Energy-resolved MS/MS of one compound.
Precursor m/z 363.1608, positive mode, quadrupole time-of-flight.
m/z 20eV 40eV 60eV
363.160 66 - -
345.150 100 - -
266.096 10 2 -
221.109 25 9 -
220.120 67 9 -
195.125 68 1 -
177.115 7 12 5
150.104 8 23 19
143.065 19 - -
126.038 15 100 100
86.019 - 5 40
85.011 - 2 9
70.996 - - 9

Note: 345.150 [C16H21N6OS+] is the top peak at low CE, replaced by 126.038 [C6H8NS+] once the energy is high.
Question: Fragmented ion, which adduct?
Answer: [M+H]+
Question: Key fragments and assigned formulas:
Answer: 345.150 C16H21N6OS+; 266.096 C12H16N3O2S+; 220.120 C10H14N5O+; 195.125 C9H15N4O+; 177.115 C9H13N4+; 150.104 C8H12N3+; 143.065 C6H11N2S+; 126.038 C6H8NS+
Question: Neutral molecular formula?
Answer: C16H22N6O2S
Question: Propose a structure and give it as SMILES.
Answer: Cc1nc(CNC(=O)NC2CCCN(c3ccn(C)n3)C2=O)sc1C
